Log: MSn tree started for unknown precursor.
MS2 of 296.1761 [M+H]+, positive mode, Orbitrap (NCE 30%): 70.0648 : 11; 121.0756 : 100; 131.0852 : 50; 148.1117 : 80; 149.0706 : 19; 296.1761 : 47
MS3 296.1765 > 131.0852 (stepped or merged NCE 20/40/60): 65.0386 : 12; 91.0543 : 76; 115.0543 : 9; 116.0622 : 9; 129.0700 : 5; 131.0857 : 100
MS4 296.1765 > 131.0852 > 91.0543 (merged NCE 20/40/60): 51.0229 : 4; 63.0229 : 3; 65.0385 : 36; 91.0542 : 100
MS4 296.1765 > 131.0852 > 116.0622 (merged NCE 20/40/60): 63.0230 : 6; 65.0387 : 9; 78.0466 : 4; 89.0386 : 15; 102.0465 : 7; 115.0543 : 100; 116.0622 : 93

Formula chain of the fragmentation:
C18H22N3O+ -(C8H11N3O)-> C10H11+ -(C3H4)-> C7H7+
C18H22N3O+ -(C8H11N3O)-> C10H11+ -(CH3)-> C9H8+
1. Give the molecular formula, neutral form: C18H21N3O
2. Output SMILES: O=C(C1CCc2[nH]ncc2C1)N1CCCC1c1ccccc1
